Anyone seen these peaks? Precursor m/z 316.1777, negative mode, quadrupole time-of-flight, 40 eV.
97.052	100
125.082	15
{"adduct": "[M-H]-", "formula": "C16H23N5O2", "precursor_ion": "C16H22N5O2-", "fragments": "125.082 C5H9N4-, 97.052 C3H5N4-", "groups": "alcohol, urea, benzene ring", "smiles": "c1(C)nc(NC(=O)NC(CCCO)c2ccccc2)n(CC)n1"}
